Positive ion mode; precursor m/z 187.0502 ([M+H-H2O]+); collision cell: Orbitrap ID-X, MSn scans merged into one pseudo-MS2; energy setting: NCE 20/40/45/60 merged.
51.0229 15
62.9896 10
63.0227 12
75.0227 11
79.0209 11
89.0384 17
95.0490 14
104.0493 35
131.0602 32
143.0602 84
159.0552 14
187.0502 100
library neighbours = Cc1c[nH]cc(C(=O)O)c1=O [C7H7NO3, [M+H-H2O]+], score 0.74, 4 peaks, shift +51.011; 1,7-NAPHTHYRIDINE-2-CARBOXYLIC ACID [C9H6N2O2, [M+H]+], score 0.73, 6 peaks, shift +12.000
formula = C10H8N2O3
fragments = 143.0602 C9H7N2+, 131.0602 C8H7N2+, 95.0490 C6H7O+
neutral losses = CO2 (carbon dioxide) to 143.0602
smiles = O=C(O)c1cc(-n2ccnc2)ccc1O
